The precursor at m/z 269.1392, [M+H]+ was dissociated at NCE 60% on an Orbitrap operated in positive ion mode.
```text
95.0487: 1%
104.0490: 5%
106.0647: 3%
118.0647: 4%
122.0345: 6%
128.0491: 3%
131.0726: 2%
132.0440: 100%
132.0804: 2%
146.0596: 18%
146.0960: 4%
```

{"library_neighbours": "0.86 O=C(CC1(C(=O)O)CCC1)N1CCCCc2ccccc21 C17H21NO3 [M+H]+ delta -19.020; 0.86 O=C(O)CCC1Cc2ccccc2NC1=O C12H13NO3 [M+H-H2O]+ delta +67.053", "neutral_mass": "268.1324", "candidate_formulas": "C15H16N4O (-1.8 ppm), C8H13FN10 (+3.9 ppm), C12H22F2O2S (+4.0 ppm); 10 CHNOPSFCl formulas within 5 ppm", "formula": "C15H16N4O", "fragments": "146.0596 C9H8NO+; 132.0440 C8H6NO+; 122.0345 C5H4N3O+", "smiles": "C1CCCN(C(=O)Nc2cccnn2)c2ccccc21"}
